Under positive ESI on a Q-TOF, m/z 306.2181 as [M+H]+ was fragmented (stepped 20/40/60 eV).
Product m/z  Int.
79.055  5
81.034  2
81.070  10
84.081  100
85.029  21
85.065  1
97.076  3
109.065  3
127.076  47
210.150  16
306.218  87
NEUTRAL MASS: 305.2103
FORMULA: C17H27N3O2
PRECURSOR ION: C17H28N3O2+
FRAGMENTS: 210.150 C12H20NO2+, 127.076 C7H11O2+, 85.029 C4H5O2+, 84.081 C5H10N+, 81.070 C6H9+
DIAGNOSTIC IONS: 84.081 = tetrahydropyridinium (piperidine type)
GROUPS: amide, piperidine, imidazole
SMILES: CCc1nccn1C1CCCN(C(=O)CCC2CCCO2)C1
